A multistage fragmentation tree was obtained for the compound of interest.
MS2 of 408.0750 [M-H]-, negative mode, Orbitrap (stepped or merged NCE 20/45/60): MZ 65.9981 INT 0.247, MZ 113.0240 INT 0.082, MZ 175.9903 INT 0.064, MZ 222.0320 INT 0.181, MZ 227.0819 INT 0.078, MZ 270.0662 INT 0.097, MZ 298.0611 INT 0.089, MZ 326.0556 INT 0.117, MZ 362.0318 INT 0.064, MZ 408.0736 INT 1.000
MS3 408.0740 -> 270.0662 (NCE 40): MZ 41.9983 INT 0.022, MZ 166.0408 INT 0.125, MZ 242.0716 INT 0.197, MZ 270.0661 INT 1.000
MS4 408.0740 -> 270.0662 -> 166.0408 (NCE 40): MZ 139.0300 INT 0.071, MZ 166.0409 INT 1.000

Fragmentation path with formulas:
C21H15ClN3O4- -(C4H7ClO3)-> C17H8N3O-
Chemical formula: C21H16ClN3O4. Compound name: Cdc7-IN-1. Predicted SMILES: CCOC(=O)c1c(Nc2ccccc2Cl)oc(C=C2C=Nc3ncccc32)c1O.
